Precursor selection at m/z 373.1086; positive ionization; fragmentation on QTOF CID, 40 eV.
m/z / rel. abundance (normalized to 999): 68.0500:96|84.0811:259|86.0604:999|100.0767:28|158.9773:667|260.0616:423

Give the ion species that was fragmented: [M+H]+. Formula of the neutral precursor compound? C17H22Cl2N2O3. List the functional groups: amide; alcohol; secondary amine; benzene ring; piperidine; pyrrolidine; aryl chloride. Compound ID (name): 5-{4-[(3,4-dichlorophenyl)methoxy]piperidine-1-carbonyl}pyrrolidin-3-ol. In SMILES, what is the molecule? O=C(C1CC(O)CN1)N1CCC(OCc2ccc(Cl)c(Cl)c2)CC1.
